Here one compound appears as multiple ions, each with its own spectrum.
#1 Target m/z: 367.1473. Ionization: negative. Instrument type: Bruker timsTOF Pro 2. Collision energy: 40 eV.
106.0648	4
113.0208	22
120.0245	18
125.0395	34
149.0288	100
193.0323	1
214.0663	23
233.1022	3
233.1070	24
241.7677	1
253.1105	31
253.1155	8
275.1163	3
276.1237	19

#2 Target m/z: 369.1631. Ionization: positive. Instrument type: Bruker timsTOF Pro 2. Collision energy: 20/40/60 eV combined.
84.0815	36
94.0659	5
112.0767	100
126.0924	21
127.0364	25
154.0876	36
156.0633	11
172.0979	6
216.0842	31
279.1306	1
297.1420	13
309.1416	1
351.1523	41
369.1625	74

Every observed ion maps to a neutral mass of 368.1546 from 367.1473 as [M-H]-; 368.1558 from 369.1631 as [M+H]+.
{"formula": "C18H22F2N2O4", "fragments": "from the [M-H]- precursor, 253.1155 C13H15F2N2O-; 149.0288 C8H4FNO-; 120.0245 C7H3FN-; 113.0208 C6H3F2-; 106.0648 C7H8N-", "smiles": "CC(=O)N1CCC(C(=O)N(CCC(=O)O)Cc2cccc(F)c2F)CC1"}
